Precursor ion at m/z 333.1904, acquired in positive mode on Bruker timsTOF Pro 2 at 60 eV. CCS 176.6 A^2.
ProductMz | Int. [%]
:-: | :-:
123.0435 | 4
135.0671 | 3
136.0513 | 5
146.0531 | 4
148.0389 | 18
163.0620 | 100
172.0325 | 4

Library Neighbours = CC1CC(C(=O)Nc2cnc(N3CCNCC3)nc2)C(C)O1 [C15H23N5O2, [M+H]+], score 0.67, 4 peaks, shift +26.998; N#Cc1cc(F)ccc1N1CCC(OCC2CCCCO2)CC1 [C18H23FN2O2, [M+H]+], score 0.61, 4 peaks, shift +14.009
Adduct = [M+H]+
Formula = C15H23F3N4O
Fragments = 172.0325 C6H4F2N3O+; 136.0513 C6H6N3O+
Smiles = CC(C1CCCCC1)N(C)C(=O)Nc1cn(C)nc1C(F)(F)F
Name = 1-(1-cyclohexylethyl)-1-methyl-3-[1-methyl-3-(trifluoromethyl)-1H-pyrazol-4-yl]urea
